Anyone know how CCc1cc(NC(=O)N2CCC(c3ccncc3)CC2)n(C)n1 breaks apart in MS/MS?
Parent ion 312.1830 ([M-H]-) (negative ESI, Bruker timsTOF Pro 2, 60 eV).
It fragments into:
78.036: 100.0 = C5H4N-
92.051: 33.7 = C6H6N-
105.035: 5.2
106.066: 5.3 = C7H8N-
109.064: 10.0
120.018: 8.6
120.058: 9.2 = C6H6N3-
130.064: 11.6
132.082: 14.0 = C9H10N-
135.046: 8.0 = C6H5N3O-
143.063: 6.6 = C9H7N2-
CCS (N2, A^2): 186.4
